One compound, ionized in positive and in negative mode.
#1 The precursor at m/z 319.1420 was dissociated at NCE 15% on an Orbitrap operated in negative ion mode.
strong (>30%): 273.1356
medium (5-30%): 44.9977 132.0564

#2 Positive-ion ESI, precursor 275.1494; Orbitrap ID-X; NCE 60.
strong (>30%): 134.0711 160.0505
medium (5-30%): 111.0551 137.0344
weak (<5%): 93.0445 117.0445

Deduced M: 274.1438 from 319.1420 as [M+HCOO]-, 274.1421 from 275.1494 as [M+H]+.
FORMULA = C14H18N4O2
FRAGMENTS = from the [M+H]+ precursor, 160.0505 C8H6N3O+, 134.0711 C7H8N3+, 117.0445 C7H5N2+, 111.0551 C5H7N2O+
SMILES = CC1(NC(=O)Nc2ccn3ccnc3c2)CCCOC1
